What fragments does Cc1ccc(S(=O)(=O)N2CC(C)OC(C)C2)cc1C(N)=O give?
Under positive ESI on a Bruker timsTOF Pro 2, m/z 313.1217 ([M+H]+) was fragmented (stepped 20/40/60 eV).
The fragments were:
big peaks [>30%]: 313.122	296.096	134.061	117.034	115.100	98.097	89.039	70.065.
